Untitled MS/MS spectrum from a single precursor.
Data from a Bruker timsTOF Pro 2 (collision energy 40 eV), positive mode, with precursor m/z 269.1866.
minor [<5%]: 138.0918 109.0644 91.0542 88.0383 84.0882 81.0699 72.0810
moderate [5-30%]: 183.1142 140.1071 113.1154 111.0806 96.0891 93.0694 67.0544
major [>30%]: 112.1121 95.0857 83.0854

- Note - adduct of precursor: [M+H]+
- Formula: C14H24N2O3
- Write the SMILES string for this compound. N(C(=O)NCC1(C(=O)OC)CCCCC1)C(C)C=C
